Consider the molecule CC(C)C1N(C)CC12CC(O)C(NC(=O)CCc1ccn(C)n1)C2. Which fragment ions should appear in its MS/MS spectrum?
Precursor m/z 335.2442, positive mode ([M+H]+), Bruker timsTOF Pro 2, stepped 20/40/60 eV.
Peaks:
over 30%: 95.061 [C5H7N2+]	109.077 [C6H9N2+]	137.071 [C7H9N2O+]	335.245 [C18H31N4O2+]
5 to 30%: 154.098 [C7H12N3O+]	164.144 [C11H18N+]	292.203 [C16H26N3O2+]
up to 5%: 86.097 [C5H12N+]
Collision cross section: 185.1
